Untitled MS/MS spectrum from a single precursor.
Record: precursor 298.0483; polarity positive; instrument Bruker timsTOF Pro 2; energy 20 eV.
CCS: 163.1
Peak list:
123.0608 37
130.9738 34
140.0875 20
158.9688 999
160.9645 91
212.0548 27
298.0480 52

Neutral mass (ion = [M+H]+): 298.0483 - 1.0073 = 297.0410 Da.
Accurate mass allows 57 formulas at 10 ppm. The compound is C12H12FN3OS2 (+1.5 ppm, 8 rings plus double bonds).
Reading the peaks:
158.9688 C4H3N2OS2+, loss of C8H10FN
123.0608 C8H8F+, loss of C4H5N3OS2
Proposed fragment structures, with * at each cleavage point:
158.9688 *C(=O)CSc1nncs1
123.0608 *CCc1ccccc1F
Answer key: N-[2-(2-fluorophenyl)ethyl]-2-(1,3,4-thiadiazol-2-ylsulfanyl)acetamide (C12H12FN3OS2); SMILES Fc1ccccc1CCNC(=O)CSc1nncs1
